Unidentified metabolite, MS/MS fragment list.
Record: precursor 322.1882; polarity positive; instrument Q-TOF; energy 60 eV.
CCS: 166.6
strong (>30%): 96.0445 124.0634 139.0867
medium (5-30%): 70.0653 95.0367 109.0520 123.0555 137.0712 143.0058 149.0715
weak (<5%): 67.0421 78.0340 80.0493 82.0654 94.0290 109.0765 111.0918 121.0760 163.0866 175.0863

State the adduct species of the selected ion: [M+H]+. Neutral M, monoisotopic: 321.1801. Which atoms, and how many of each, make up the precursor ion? C15H24N5O3+. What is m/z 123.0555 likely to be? C6H7N2O+. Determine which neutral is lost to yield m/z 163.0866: C6H13N3O2. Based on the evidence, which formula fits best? C15H23N5O3. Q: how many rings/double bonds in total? 7. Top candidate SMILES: CNC(=O)NCC(=O)N1CCC(Oc2cccnc2N(C)C)C1.
